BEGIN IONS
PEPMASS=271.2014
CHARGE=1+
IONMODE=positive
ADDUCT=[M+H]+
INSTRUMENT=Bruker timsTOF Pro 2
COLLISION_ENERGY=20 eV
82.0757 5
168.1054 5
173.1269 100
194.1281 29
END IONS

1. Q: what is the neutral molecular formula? C14H26N2O3
2. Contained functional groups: amide, methoxy, piperazine
3. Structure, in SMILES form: COCCC(=O)N1CCN(C(=O)C(C)C(C)C)CC1
4. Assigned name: 1-[4-(3-methoxypropanoyl)piperazin-1-yl]-2,3-dimethylbutan-1-one
